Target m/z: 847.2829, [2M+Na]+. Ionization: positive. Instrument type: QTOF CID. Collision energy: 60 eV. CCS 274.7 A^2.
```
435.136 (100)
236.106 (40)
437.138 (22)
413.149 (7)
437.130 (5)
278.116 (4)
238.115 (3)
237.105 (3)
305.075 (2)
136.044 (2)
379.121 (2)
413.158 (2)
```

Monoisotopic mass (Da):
412.1457
Formula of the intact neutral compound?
C22H24N2O4S
Resolved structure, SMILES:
COc1ccc(-c2[nH]c3ccccc3c2CCC(=O)NC2CCS(=O)(=O)C2)cc1
